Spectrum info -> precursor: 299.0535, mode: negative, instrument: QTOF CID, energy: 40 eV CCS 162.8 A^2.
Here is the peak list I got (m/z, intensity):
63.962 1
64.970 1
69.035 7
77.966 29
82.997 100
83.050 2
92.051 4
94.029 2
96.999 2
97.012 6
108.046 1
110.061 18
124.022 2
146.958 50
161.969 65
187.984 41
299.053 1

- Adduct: [M-H]-
- what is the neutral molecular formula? C12H16N2O3S2
- Which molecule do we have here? N-[1-(3,5-dimethyl-1,2-oxazol-4-yl)propan-2-yl]thiophene-2-sulfonamide
- Structure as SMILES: Cc1noc(C)c1CC(C)NS(=O)(=O)c1cccs1
